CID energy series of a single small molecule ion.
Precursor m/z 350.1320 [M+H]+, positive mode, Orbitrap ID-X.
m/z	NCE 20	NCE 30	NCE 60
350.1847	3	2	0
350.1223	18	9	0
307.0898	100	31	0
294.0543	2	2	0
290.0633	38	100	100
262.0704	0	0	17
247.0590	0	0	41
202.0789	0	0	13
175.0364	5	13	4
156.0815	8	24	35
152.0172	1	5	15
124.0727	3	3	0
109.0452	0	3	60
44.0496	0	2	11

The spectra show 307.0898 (C18H15N2OS+) as the strongest signal at low energy, with 290.0633 (C18H12NOS+) taking its place at high energy.
{"fragments": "307.0898 C18H15N2OS+, 290.0633 C18H12NOS+, 262.0704 C17H12NS+, 247.0590 C17H11S+, 156.0815 C11H10N+, 152.0172 C7H6NOS+, 44.0496 C2H6N+", "formula": "C20H19N3OS", "smiles": "c12sc3c(c1C(=O)NC(c1ccc4ccccc4c1)N2)CCN(C)C3"}
